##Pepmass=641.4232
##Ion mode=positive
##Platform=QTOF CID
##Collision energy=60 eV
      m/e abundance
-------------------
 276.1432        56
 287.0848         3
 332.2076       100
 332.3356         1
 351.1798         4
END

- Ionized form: [2M+Na]+
- Formula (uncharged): C15H27N5O2
- Deduce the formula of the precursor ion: C30H54N10NaO4+
- So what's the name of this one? 1-[(1-tert-butyl-1H-1,2,3-triazol-4-yl)methyl]-2-(methoxymethyl)-N-methylpyrrolidine-2-carboxamide
- Propose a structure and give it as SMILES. CNC(=O)C1(COC)CCCN1Cc1cn(C(C)(C)C)nn1
